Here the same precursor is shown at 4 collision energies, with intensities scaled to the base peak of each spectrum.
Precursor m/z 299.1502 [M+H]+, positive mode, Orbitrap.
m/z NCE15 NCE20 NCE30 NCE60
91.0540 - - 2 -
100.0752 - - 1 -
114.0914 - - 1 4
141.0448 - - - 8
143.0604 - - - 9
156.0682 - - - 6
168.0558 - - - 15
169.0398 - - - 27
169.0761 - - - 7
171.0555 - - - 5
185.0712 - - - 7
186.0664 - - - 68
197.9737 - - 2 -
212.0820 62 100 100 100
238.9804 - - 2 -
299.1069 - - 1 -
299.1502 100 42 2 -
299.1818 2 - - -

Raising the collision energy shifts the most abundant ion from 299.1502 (C16H19N4O2+) to 212.0820 (C12H10N3O+).
Best-fit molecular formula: C16H18N4O2
Which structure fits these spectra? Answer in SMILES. O=c1c2[nH]c3ccccc3c2cnn1CCN1CCOCC1
